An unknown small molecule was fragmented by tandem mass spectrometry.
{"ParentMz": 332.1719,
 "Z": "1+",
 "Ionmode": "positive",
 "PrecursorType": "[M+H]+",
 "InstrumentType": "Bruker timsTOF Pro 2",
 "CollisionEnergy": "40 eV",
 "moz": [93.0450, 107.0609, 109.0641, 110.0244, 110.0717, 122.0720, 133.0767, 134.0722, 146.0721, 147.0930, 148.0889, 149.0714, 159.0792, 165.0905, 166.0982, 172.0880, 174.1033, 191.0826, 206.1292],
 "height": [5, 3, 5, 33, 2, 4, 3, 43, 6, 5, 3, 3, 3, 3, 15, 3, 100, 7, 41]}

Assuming [M+H]+, subtracting the adduct gives 332.1719 - 1.0073 = 331.1646 Da for the neutral.
35 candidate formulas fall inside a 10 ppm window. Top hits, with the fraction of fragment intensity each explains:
C16H21N5O3 +0.6 ppm, 100%
C10H22N9O2P +3.7 ppm, 99%
C14H18FN9 -6.9 ppm, 86%
C14H20F3N5O +7.9 ppm, 99%
C16H26FNO3S +8.7 ppm, 89%
Tie-break: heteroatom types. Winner C16H21N5O3 (+0.6 ppm, RDBE 9); runner-up C10H22N9O2P needs more element kinds.
Going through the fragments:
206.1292 C11H16N3O+, loss of C5H6N2O2
191.0826 C10H11N2O2+, loss of C6H11N3O
174.1033 C10H12N3+, loss of C6H10N2O3
166.0982 C8H12N3O+, loss of C8H10N2O2
146.0721 C8H8N3+, loss of C8H14N2O3
134.0722 C7H8N3+, loss of C9H14N2O3
110.0244 C5H4NO2+, loss of C11H18N4O
Rough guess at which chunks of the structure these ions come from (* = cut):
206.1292 *CC1CC(OC)CN1c1cc(C)ncn1
174.1033 *CC1CC(*)CN1c1cc(C)ncn1
166.0982 *C(CN(*)c1cc(C)ncn1)OC
110.0244 *C(=O)c1coc(C)n1
Solution: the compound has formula C16H21N5O3 and SMILES COC1CC(CNC(=O)c2coc(C)n2)N(c2cc(C)ncn2)C1.
